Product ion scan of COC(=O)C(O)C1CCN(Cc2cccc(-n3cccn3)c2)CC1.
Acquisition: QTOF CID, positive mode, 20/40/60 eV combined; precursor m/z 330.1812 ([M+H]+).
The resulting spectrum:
89.0389:5 103.0547:5 117.0582:2 130.0659:12 155.0612:2 156.0687:7
157.0766:72 172.0975:3 270.1609:4 330.1830:100
